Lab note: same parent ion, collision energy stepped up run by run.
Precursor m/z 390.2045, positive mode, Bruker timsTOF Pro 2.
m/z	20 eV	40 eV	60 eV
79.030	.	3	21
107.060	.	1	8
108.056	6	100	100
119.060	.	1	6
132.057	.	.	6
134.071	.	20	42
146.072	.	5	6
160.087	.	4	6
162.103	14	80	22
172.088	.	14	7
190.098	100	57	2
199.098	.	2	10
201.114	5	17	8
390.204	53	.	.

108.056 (C5H6N3+) becomes the base peak at high energy, while 190.098 (C10H12N3O+) holds that role at low energy.
ADDUCT	[M+H]+
FRAGMENTS	201.114 C11H13N4+; 190.098 C10H12N3O+; 172.088 C10H10N3+; 162.103 C9H12N3+; 134.071 C7H8N3+; 108.056 C5H6N3+; 79.030 C4H3N2+
FORMULA	C21H23N7O
SMILES	c1(-c2nc(C3CC3)n[nH]2)ccc(NC(=O)C2CCN(c3cnccn3)CC2)cc1
